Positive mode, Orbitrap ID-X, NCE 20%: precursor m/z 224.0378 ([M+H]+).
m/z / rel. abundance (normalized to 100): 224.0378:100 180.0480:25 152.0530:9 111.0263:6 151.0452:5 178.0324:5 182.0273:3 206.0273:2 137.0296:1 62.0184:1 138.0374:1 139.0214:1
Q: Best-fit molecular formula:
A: C10H9NO3S
Q: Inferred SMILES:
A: C(=O)(O)c1cc(-c2csc(C)n2)c(C)o1
